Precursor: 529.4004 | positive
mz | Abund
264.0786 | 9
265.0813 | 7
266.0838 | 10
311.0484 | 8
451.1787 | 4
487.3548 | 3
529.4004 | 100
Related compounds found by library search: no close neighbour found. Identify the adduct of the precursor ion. [M]+. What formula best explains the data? C32H53N2O4+. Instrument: Orbitrap ID-X. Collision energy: NCE 20.
